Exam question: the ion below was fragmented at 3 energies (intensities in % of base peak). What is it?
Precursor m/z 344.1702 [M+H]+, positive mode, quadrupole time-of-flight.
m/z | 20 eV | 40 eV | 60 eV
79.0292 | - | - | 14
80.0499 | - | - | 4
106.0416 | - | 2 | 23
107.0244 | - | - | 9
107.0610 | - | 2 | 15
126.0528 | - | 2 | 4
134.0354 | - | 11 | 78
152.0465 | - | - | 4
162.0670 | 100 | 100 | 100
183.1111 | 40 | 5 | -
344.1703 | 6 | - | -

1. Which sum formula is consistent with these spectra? C15H20F3N5O
2. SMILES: CC1CN(C(=O)Nc2cnc(C3CC3)nc2)CCN1CC(F)(F)F
